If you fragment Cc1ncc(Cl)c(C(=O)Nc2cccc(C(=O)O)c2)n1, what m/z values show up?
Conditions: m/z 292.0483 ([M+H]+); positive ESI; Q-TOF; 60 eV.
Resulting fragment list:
{"data": [[127.007, 0.64, "C5H4ClN2+"], [99.995, 1.00], [92.050, 0.11, "C6H6N+"], [85.980, 0.53], [72.985, 0.03]]}
